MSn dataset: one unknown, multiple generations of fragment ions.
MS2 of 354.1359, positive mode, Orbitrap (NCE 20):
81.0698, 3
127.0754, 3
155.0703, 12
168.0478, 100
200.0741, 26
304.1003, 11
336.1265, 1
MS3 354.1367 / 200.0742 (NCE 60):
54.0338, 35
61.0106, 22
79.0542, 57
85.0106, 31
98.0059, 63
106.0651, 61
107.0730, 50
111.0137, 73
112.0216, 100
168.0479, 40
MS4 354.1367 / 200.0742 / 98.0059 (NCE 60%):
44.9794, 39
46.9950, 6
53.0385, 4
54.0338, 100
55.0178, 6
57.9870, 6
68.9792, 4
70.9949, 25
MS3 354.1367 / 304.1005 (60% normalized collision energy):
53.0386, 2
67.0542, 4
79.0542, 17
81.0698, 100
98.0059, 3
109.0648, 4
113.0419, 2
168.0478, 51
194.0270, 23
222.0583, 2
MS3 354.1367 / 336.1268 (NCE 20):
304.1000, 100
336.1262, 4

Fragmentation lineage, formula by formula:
C17H24NO5S+, minus C8H10O3 gives C9H14NO2S+
C17H24NO5S+, minus CH6O2 gives C16H18NO3S+
C17H24NO5S+, minus H2O gives C17H22NO4S+
Name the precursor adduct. [M+H]+. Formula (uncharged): C17H23NO5S. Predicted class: Thiophene carboxylic acids and derivatives. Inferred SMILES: CCCc1cc(C(=O)OC)c(NC(=O)C2CCCCC2C(=O)O)s1. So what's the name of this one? 2-({[3-(methoxycarbonyl)-5-propylthien-2-yl]amino}carbonyl)cyclohexanecarboxylic acid.
